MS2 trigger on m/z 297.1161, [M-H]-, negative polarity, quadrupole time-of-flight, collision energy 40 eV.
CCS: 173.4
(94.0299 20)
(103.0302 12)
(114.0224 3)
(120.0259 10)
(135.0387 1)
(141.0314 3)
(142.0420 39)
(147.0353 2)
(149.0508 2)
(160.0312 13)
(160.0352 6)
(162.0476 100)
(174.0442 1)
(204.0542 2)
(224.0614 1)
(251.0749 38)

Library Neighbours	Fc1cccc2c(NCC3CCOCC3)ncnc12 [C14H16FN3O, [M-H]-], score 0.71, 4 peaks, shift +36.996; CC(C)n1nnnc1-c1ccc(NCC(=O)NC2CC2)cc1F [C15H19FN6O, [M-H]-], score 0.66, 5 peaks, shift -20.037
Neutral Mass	298.1230
Formula	C16H15FN4O
Fragments	251.0749 C14H8FN4-, 162.0476 C8H5FN3-, 94.0299 C5H4NO-
Rdbe	11
Smiles	CCOc1ncccc1CNc1ncnc2c(F)cccc12
